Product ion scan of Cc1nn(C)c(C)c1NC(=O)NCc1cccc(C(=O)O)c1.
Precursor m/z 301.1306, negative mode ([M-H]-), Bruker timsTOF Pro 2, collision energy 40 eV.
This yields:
ProductMz	Abundance [%]
102.0322	27
104.0495	86
109.0640	100
122.0705	3
132.0430	25
132.0466	70
176.0345	30
CCS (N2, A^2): 184.7
